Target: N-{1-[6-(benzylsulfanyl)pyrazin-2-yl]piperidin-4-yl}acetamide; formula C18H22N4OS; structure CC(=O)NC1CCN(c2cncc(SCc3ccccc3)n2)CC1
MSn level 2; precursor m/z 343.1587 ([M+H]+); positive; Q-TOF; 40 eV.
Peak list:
91.055(100); 178.044(2); 192.060(6); 193.067(10); 230.074(3); 284.123(2)
